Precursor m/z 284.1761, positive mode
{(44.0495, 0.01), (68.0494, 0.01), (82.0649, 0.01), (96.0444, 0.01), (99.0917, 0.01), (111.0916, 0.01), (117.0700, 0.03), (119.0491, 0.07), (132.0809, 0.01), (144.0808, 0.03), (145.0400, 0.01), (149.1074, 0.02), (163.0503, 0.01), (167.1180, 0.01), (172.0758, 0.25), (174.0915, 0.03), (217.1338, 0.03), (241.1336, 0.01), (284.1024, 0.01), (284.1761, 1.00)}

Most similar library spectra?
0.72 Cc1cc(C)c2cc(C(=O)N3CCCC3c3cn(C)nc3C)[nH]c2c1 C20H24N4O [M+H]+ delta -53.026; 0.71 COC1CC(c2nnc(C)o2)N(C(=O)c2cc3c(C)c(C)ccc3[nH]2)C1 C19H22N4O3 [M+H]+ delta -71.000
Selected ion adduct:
[M+H]+
Formula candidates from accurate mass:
C9H23ClFN7 (+0.3 ppm), C17H21N3O (+1.3 ppm), C7H19F2N9O (+2.7 ppm), C9H25N5O3S (+3.6 ppm); 6 CHNOPSFCl formulas within 5 ppm
Give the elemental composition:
C17H21N3O
SMILES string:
Cc1ccc(-c2nc(CN3CC4CNCC4C3)co2)cc1
Instrument:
Orbitrap ID-X
Collision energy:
NCE 20
